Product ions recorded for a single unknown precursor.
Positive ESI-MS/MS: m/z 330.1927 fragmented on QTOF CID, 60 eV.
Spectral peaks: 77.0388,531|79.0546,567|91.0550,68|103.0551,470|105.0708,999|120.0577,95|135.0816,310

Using [M+H]+, the arithmetic 330.1927 - 1.0073 gives 329.1854 Da for M.
26 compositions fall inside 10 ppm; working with C17H23N5O2 (+0.8 ppm; RDBE 9).
Product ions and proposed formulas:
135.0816 C9H11O+, loss of C8H13N5O
105.0708 C8H9+, loss of C9H15N5O2
103.0551 C8H7+, loss of C9H17N5O2
91.0550 C7H7+, loss of C10H17N5O2; benzyl/tropylium
79.0546 C6H7+, loss of C11H17N5O2
77.0388 C6H5+, loss of C11H19N5O2; phenyl
Here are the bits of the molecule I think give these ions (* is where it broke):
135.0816 *C(C)c1ccccc1OC
105.0708 *c1ccccc1C(*)C
103.0551 *c1ccccc1C(*)C
79.0546 *c1ccccc1*
Identified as COc1ccccc1C(C)NC(=O)c1cn(C2CCNCC2)nn1 (molecular formula C17H23N5O2).
